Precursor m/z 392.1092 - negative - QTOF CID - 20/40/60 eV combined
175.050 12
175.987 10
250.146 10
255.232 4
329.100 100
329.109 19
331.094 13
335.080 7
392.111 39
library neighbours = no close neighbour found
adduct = [M-H]-
candidate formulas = C11H20N7O7P (+0.7 ppm), C18H23N3O3S2 (-4.1 ppm), C14H26ClF2NO5S (-6.0 ppm), C16H26Cl2N3O2P (+6.4 ppm), C15H21ClF5NO3 (+8.8 ppm); 145 CHNOPSFCl formulas within 10 ppm
formula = C18H23N3O3S2
rdbe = 9
smiles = Cc1nnc(SCC(=O)NC(c2ccc3c(c2)OCCCO3)C(C)C)s1
